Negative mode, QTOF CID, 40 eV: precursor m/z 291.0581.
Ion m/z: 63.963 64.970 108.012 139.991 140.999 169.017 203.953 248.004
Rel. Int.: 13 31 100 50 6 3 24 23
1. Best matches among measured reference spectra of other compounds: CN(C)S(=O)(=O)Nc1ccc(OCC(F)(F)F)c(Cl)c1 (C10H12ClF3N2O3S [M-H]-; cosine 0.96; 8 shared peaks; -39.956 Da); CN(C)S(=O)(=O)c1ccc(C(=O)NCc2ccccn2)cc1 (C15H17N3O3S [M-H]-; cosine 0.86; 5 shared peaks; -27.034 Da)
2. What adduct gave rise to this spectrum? [M-H]-
3. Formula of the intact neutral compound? C11H17ClN2O3S
4. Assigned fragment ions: 139.991 C6H3ClNO-; 108.012 C2H6NO2S-; 64.970 HO2S-
5. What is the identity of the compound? [(3-chloro-4-propoxyphenyl)sulfamoyl]dimethylamine
6. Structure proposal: CCCOc1ccc(NS(=O)(=O)N(C)C)cc1Cl
